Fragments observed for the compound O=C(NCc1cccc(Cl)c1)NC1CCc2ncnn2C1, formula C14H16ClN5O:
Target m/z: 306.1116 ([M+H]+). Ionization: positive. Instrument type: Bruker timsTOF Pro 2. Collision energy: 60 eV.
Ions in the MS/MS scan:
78.035 (101)
82.040 (47)
83.048 (225)
89.039 (207)
95.061 (113)
96.045 (24)
96.056 (143)
99.000 (112)
107.049 (58)
120.056 (103)
122.072 (470)
125.016 (1000)
165.078 (318)
CCS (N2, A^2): 165.5
